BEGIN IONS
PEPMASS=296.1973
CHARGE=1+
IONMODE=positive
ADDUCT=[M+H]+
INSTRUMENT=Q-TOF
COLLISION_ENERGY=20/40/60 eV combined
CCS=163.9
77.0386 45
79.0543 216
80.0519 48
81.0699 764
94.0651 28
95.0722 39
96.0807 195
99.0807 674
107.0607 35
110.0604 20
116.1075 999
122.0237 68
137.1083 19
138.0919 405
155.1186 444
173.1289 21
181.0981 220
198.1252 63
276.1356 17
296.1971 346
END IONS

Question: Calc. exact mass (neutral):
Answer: 295.1896
Question: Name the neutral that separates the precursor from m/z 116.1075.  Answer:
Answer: C9H12N2O2
Question: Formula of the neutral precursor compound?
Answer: C15H25N3O3
Question: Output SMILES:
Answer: Cc1noc(C)c1C(C)CNC(=O)NC1CCCOCC1
